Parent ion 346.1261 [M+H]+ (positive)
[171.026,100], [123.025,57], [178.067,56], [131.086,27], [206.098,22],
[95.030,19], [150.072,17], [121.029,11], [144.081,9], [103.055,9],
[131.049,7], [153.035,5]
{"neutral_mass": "345.1176", "candidate_formulas": "C19H17F2NO3 (+3.4 ppm), C14H18ClF2N5O (+5.9 ppm), C16H21F2NO3S (-6.4 ppm), C14H15F4N5O (-7.1 ppm), C10H21ClFN5O5 (-7.8 ppm); 69 CHNOPSFCl formulas within 10 ppm", "formula": "C19H17F2NO3", "fragments": "171.026 C8H5F2O2+; 123.025 C7H4FO+; 121.029 C7H5O2+; 103.055 C8H7+; 95.030 C6H4F+", "groups": "amide; benzene ring; pyrrolidine", "smiles": "O=C(c1ccccc1OC(F)F)N1CCC2(C1)OCc1ccccc12", "instrument": "Bruker timsTOF Pro 2", "collision_energy": "40 eV"}
